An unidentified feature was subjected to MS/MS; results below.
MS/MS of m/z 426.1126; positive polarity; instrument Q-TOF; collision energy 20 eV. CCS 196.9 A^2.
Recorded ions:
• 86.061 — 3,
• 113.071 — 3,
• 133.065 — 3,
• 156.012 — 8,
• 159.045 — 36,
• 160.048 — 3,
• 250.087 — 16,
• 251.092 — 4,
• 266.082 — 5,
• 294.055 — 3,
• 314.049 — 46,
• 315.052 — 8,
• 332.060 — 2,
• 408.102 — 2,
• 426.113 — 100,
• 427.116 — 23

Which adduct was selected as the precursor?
[M+H]+
So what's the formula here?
C21H19N3O5S
Structure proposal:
Cc1noc(NS(=O)(=O)c2ccc(NC(=O)c3oc4ccccc4c3C)cc2)c1C
